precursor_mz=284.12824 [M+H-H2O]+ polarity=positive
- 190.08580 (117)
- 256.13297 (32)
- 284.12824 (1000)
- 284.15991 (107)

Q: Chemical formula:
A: C17H19NO4
Q: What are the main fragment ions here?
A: 256.13297 C16H18NO2+; 190.08580 C11H12NO2+
Q: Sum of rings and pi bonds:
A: 9
Q: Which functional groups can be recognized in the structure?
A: carboxylic acid, amide, ketone, benzene ring
Q: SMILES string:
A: CC(=O)c1cccc(NC(=O)C2C3CCC(C3)C2C(=O)O)c1
Q: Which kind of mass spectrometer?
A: Orbitrap ID-X
Q: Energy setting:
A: NCE 20%
